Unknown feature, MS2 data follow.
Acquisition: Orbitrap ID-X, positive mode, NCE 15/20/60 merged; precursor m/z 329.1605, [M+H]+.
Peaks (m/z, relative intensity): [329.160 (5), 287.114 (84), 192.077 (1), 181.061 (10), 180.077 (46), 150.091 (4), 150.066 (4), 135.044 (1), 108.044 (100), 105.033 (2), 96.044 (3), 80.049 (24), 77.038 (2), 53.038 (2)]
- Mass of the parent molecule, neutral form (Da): 328.1535
- Looking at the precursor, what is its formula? C17H21N4O3+
- What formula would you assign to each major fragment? 287.114 C14H15N4O3+, 180.077 C8H10N3O2+, 150.091 C9H12NO+, 150.066 C7H8N3O+, 108.044 C6H6NO+, 80.049 C5H6N+
- Write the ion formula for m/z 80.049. C5H6N+
- Which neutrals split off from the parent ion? C3H6 (propene) to 287.114
- What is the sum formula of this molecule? C17H20N4O3
- how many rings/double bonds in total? 10
- Key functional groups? amide; pyridine
- Structure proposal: CC(C)Oc1ncccc1CNC(=O)c1cc2c(nn1)CCOC2
